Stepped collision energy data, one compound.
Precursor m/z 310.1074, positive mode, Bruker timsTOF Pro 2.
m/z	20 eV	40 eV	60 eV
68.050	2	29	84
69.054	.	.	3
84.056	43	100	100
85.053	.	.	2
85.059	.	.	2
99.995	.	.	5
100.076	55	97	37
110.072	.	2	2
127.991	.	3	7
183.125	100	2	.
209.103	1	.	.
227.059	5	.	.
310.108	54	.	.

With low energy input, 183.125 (C8H15N4O+) is the prominent product ion; with high energy input, 84.056 (C3H6N3+) is.
Q: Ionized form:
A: [M+H]+
Q: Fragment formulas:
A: 183.125 C8H15N4O+; 100.076 C5H10NO+; 84.056 C3H6N3+; 68.050 C4H6N+
Q: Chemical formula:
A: C13H16ClN5O2
Q: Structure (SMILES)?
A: COC1CC(c2nncn2C)N(C(=O)c2cc(Cl)c[nH]2)C1
